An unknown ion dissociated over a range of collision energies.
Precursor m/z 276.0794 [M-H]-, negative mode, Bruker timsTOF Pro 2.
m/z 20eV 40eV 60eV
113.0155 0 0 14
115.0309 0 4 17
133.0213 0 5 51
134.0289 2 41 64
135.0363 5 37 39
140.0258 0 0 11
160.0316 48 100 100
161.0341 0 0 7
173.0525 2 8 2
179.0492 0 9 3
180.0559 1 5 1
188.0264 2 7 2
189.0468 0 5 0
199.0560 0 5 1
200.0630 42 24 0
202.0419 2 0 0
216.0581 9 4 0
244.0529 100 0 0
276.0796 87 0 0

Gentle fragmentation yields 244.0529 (C12H7FN3O2-) as the main ion, while stronger fragmentation makes 160.0316 (C8H3FN3-) the main ion.
Question: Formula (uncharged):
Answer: C13H12FN3O3
Question: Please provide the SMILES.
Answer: COC(=O)C1(NC(=O)c2cc(F)cc3[nH]cnc23)CC1
